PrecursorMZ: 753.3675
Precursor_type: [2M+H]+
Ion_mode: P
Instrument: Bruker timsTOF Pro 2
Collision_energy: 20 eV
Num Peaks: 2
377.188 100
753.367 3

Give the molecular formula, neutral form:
C20H25FN2O4
